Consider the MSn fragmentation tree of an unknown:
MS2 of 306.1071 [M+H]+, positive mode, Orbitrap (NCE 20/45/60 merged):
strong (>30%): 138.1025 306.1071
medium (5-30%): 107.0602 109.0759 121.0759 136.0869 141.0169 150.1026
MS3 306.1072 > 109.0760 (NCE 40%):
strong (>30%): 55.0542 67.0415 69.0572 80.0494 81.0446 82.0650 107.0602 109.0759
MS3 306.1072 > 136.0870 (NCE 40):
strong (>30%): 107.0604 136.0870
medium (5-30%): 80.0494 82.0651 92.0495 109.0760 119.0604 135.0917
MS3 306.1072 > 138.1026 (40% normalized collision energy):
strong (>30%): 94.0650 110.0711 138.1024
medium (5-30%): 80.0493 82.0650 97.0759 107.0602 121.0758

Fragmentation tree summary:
C15H17FN3OS+ -(C9H8FNOS)-> C6H9N2+
C15H17FN3OS+ -(C8H7FOS)-> C7H10N3+
C15H17FN3OS+ -(C8H5FOS)-> C7H12N3+
Deduce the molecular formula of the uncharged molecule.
C15H16FN3OS
Which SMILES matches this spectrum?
Cn1nc2c(c1NC(=O)CSc1ccc(F)cc1)CCC2
